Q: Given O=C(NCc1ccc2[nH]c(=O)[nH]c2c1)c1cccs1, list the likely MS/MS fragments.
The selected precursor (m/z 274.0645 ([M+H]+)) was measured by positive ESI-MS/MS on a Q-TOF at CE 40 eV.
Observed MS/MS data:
strong (>30%): 147.0559
medium (5-30%): 92.0493 110.9906 119.0616
